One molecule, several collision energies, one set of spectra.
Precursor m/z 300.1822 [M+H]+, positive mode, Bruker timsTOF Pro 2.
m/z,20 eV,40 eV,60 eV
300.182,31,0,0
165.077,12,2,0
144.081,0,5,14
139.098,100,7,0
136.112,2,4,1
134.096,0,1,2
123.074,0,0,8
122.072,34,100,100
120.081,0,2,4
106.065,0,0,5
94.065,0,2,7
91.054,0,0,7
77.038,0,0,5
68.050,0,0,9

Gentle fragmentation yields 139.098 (C6H11N4+) as the main ion, while stronger fragmentation makes 122.072 (C6H8N3+) the main ion.
fragments: 165.077 C7H9N4O+; 144.081 C10H10N+; 139.098 C6H11N4+; 122.072 C6H8N3+
formula: C16H21N5O
smiles: CC(C)c1ccccc1NC(=O)NC1CCCn2ncnc21
